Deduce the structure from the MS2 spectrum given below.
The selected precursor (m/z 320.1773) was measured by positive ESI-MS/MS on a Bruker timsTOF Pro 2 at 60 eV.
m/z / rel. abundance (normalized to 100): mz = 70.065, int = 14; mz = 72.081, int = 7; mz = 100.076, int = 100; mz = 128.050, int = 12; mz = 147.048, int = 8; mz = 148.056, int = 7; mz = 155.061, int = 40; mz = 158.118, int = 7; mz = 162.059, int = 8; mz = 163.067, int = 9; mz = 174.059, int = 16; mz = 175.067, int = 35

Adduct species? [M+H]+
Anyone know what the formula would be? C17H22FN3O2
Top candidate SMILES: CC(O)(CNc1ccnc2c(F)cccc12)CN1CCOCC1
